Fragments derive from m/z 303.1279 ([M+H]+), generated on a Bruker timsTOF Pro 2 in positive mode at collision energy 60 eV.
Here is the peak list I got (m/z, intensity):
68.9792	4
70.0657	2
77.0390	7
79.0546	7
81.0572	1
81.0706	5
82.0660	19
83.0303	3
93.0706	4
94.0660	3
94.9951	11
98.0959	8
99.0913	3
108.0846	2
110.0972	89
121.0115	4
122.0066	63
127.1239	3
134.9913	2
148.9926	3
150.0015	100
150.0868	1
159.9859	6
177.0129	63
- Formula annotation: C15H18N4OS
- Structure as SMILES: s1ccc(-c2n[nH]cc2C(=O)N2CCC3(CCCN3)C2)c1
